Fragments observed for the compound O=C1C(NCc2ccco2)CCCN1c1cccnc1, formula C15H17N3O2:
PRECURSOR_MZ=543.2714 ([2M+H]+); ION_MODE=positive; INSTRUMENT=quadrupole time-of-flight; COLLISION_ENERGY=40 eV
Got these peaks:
idx;MZ;Int. [%];annotation
1;272.140;100;C15H18N3O2+
2;204.118;8;
3;204.111;3;C11H14N3O+
4;176.123;8;
5;81.046;9;C4H5N2+
6;81.035;49;C5H5O+
Collision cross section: 221.3
